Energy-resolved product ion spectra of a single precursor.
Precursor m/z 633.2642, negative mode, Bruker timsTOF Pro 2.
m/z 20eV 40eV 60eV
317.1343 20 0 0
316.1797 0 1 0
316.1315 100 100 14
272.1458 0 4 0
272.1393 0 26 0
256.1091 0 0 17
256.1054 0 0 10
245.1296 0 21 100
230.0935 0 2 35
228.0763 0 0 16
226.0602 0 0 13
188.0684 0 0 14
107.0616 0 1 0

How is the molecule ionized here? [2M-H]-. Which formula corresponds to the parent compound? C16H19N3O4. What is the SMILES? CCOc1ccc(C(=O)Nc2cnn(C(C)(C)C(=O)O)c2)cc1. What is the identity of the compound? 2-[4-(4-ethoxybenzamido)-1H-pyrazol-1-yl]-2-methylpropanoic acid.
